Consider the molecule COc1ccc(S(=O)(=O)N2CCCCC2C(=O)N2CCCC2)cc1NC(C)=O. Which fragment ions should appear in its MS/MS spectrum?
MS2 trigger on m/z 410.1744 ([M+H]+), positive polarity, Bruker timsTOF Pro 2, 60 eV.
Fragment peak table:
# m/z,интенсивность
77.0389,0.05
80.0259,0.06
93.0339,0.08
94.0655,0.06
95.0495,0.36
98.0603,0.03
121.0526,0.04
122.0605,0.23
123.0445,0.33
132.0444,0.04
136.0761,0.05
149.0476,0.55
152.0706,0.04
154.0327,0.03
164.0713,1.00
186.0223,0.03
Ion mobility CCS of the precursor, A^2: 190.7
